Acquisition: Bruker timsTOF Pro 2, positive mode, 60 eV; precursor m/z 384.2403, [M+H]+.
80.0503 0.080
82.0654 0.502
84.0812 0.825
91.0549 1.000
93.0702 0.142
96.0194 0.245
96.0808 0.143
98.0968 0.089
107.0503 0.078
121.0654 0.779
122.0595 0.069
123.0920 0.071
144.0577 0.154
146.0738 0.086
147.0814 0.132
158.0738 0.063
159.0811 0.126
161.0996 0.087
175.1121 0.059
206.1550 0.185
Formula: C21H29N5O2
Fragments: 121.0654 C8H9O+, 96.0194 C3H2N3O+, 91.0549 C7H7+, 84.0812 C5H10N+, 82.0654 C5H8N+
Name: 4-[(2-methoxyphenyl)methyl]-1-[1-(piperidin-4-yl)-1H-1,2,3-triazole-4-carbonyl]piperidine
Smiles: COc1ccccc1CC1CCN(C(=O)c2cn(C3CCNCC3)nn2)CC1
